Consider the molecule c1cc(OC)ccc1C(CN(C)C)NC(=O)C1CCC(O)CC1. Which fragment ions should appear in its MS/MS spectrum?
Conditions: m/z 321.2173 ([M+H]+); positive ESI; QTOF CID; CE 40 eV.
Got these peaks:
#1 [79.055,0.06]
#2 [81.071,0.33]
#3 [105.070,0.04]
#4 [118.065,0.06]
#5 [121.065,0.08]
#6 [133.065,0.04]
#7 [135.081,0.15]
#8 [146.097,0.05]
#9 [147.105,0.14]
#10 [148.076,0.13]
#11 [150.092,0.32]
#12 [162.092,0.03]
#13 [163.100,0.49]
#14 [178.123,1.00]
